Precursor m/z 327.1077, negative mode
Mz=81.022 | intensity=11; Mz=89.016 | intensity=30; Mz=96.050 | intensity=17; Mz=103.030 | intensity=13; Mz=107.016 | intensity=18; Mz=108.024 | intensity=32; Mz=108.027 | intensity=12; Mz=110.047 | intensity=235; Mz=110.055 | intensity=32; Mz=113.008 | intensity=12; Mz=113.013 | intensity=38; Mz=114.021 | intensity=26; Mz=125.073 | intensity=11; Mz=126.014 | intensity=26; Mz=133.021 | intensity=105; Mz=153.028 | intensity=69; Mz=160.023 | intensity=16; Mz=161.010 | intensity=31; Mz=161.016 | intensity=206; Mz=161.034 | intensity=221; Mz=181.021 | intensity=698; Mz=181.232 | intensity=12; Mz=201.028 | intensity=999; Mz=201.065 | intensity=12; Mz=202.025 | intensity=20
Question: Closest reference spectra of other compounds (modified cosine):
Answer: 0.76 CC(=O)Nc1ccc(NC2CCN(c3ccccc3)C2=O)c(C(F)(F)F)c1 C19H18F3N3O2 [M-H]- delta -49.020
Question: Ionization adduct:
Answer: [M-H]-
Question: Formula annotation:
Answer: C14H15F3N4O2
Question: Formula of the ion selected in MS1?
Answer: C14H14F3N4O2-
Question: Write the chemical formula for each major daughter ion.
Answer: 201.028 C8H4F3N2O-, 161.034 C6H4F3N2-, 110.047 C5H6N2O-
Question: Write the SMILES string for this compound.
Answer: Cc1nn(C)c(C)c1OCC(=O)Nc1cc(C(F)(F)F)ccn1
Question: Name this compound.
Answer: N-[4-(trifluoromethyl)pyridin-2-yl]-2-[(1,3,5-trimethyl-1H-pyrazol-4-yl)oxy]acetamide
Question: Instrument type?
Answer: Bruker timsTOF Pro 2
Question: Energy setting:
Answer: 60 eV
Question: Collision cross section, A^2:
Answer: 173.7
